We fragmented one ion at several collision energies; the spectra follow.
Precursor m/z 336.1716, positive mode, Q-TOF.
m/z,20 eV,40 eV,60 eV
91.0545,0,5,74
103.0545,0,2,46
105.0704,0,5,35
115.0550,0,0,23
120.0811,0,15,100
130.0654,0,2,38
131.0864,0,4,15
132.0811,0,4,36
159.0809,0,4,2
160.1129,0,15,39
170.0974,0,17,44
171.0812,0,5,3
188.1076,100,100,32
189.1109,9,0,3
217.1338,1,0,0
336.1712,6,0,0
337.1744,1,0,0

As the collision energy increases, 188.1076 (C12H14NO+) gives way to 120.0811 (C8H10N+) as the dominant ion.
{"adduct": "[M+H]+", "fragments": "188.1076 C12H14NO+; 170.0974 C12H12N+; 160.1129 C11H14N+; 132.0811 C9H10N+; 131.0864 C10H11+; 130.0654 C9H8N+; 120.0811 C8H10N+; 115.0550 C9H7+", "formula": "C20H21N3O2", "smiles": "c1cccc(C(CN2CCCC2=O)NCc2nc3ccccc3o2)c1"}
